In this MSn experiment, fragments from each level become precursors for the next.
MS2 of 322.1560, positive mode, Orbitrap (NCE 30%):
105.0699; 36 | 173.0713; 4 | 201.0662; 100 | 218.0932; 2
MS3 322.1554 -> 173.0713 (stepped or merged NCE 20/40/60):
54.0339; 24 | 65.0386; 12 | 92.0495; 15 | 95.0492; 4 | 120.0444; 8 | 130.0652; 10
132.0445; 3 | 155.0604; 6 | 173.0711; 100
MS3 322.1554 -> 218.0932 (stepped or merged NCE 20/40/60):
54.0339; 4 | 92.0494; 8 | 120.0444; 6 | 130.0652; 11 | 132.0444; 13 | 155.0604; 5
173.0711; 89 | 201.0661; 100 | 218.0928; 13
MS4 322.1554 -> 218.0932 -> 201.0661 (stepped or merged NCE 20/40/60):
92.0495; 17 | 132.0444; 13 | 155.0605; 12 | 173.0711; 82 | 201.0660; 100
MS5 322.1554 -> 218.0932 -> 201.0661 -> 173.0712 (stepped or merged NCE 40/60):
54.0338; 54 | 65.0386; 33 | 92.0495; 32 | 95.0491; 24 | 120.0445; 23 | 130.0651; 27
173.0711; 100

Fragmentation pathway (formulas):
C19H20N3O2+ -(C9H11NO)-> C10H9N2O+
C19H20N3O2+ -(C8H8)-> C11H12N3O2+ -(H3N)-> C11H9N2O2+ -(CO)-> C10H9N2O+
1. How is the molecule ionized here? [M+H]+
2. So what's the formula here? C19H19N3O2
3. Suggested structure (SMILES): c1(C(C)NC(=O)CCc2nc3ccccc3c(=O)[nH]2)ccccc1
